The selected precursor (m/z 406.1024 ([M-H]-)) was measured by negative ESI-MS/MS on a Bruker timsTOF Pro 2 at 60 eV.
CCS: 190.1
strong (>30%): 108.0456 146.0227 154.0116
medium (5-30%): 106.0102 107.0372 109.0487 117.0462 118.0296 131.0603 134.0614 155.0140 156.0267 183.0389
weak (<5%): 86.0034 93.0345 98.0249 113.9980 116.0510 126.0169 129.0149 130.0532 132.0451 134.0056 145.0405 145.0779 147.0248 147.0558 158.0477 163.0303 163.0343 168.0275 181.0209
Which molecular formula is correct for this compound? C19H16F3N3O4
Tentative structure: CC(=O)N1CC(C(=O)NCC(=O)Nc2ccc(F)c(F)c2F)Oc2ccccc21
Identify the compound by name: 2-[(4-acetyl-3,4-dihydro-2H-1,4-benzoxazin-2-yl)formamido]-N-(2,3,4-trifluorophenyl)acetamide
